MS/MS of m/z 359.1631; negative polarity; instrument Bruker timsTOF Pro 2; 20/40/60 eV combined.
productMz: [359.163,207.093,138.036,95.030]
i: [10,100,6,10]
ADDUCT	[M-H]-
NEUTRAL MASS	360.1710
FORMULA	C17H21FN6O2
SMILES	CC(NC(=O)N1CCN(C(=O)c2ccc(F)cc2)CC1)c1ncnn1C
NAME	4-(4-fluorobenzoyl)-N-[1-(1-methyl-1H-1,2,4-triazol-5-yl)ethyl]piperazine-1-carboxamide
